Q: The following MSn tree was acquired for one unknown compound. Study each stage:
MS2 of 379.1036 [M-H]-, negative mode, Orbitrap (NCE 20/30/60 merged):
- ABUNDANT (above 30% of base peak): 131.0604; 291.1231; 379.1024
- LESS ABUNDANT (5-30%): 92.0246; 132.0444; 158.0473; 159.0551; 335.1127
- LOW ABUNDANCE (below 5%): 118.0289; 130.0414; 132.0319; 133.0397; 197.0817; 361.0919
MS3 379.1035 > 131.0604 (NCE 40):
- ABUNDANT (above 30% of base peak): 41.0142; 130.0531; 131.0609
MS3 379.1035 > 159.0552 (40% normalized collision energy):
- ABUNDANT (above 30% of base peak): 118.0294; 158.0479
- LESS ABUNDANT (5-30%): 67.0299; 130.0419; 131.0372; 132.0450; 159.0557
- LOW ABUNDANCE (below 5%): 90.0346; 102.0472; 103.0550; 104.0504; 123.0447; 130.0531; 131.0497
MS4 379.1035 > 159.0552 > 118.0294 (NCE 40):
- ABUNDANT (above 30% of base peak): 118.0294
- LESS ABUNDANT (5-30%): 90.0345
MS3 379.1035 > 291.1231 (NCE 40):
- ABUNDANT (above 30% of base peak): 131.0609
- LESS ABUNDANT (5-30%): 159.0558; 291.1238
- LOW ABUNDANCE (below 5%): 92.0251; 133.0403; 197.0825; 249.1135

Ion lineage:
C19H15N4O5- -(C2O4)-> C17H15N4O-
Provide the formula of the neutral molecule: C19H16N4O5. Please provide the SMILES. O=C(O)Cc1ccc(Nc2nccc(Nc3ccc(O)c(C(=O)O)c3)n2)cc1. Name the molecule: 5-))2-)4-(Carboxymethyl)anilino(pyrimidin-4-yl(amino(-2-hydroxybenzoic acid.
